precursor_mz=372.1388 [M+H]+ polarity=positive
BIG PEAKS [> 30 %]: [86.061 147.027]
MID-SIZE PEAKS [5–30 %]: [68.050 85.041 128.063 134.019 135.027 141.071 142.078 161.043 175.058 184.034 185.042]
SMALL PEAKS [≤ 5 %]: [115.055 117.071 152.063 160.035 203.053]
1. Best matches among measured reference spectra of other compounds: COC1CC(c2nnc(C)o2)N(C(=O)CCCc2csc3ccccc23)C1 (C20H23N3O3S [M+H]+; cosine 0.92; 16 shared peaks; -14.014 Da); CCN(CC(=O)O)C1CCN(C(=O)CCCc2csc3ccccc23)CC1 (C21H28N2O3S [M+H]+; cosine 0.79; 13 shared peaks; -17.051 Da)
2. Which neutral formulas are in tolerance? C17H26NO4PS (-1.3 ppm), C19H18F5NO (+1.8 ppm), C19H21N3O3S (+3.1 ppm), C8H22Cl2F3N9 (-3.3 ppm), C11H20F3N7O2S (-9.7 ppm); 93 CHNOPSFCl formulas within 10 ppm
3. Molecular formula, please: C19H21N3O3S
4. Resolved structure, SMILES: C(=O)(CCCc1csc2ccccc12)N1CC(O)CC1c1nnc(C)o1
5. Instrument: Bruker timsTOF Pro 2
6. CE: 60 eV
